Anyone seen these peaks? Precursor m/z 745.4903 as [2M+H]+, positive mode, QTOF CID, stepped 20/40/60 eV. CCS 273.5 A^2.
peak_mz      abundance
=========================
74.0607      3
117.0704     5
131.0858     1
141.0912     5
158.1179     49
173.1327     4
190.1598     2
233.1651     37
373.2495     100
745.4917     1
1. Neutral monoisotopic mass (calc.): 372.2413
2. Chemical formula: C22H32N2O3
3. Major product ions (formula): 373.2495 C22H33N2O3+; 233.1651 C14H21N2O+; 158.1179 C8H16NO2+
4. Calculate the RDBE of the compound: 8
5. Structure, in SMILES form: C1COCC12CC(NC(=O)NCC1CC(C(C)C)c3ccccc31)CCO2
6. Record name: 1-{2,6-dioxaspiro[4.5]decan-9-yl}-3-{[(1R,3S)-3-(propan-2-yl)-2,3-dihydro-1H-inden-1-yl]methyl}urea
